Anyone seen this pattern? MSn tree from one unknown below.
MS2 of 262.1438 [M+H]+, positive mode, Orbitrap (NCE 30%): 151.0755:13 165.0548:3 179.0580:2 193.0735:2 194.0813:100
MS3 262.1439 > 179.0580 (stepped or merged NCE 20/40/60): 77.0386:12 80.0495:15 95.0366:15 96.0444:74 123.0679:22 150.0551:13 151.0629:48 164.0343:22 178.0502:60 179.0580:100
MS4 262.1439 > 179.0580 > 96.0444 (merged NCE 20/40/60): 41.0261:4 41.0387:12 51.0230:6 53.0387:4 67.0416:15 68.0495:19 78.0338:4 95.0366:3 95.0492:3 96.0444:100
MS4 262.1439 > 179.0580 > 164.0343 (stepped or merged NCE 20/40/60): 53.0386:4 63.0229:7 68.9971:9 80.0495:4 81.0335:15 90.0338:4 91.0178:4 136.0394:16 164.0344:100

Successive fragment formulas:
C15H20NO3+ -(C6H11)-> C9H9NO3+ -(CH3)-> C8H6NO3+
{"formula": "C15H19NO3", "np_class": "Alkaloids / Pseudoalkaloids / Isoindole alkaloids", "smiles": "COc1c(C)c(OCC=C(C)C)cc2c1CNC2=O", "name": "Zinnimidine", "main_genus": "Alternaria"}
